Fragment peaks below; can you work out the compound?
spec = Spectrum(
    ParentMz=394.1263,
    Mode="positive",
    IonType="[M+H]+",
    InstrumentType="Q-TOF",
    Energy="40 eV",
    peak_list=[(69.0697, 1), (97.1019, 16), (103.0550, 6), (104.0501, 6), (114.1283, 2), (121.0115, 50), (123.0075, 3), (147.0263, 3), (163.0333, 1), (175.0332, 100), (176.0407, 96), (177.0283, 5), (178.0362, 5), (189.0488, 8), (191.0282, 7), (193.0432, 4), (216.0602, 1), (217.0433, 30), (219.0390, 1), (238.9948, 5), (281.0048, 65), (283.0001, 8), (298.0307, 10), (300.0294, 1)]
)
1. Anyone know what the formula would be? C18H23N3O3S2
2. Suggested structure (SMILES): c1cccc(-c2nnc(CS(=O)(=O)CC(=O)NC3CCCCC3C)s2)c1
